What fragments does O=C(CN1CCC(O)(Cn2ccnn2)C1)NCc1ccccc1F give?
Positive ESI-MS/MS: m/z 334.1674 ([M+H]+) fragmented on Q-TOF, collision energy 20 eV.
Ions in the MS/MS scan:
109.046 0.05
112.077 0.14
153.103 0.31
181.109 0.60
195.094 0.06
247.125 0.23
334.168 1.00
Collision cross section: 182.0
